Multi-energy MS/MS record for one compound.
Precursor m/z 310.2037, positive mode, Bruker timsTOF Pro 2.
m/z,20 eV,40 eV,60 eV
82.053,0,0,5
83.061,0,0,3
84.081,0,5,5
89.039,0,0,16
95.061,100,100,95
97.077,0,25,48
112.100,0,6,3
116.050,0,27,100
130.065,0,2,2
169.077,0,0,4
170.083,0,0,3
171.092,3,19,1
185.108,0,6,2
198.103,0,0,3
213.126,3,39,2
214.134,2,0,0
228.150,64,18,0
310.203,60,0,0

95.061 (C5H7N2+) rules the low-energy spectrum, and 116.050 (C8H6N+) rules the high-energy one.
- How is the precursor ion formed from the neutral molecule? [M+H]+
- State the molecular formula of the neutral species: C18H23N5
- Proposed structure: c1(CN2CCN(Cc3nccn3C)C(C)C2)ccc(C#N)cc1
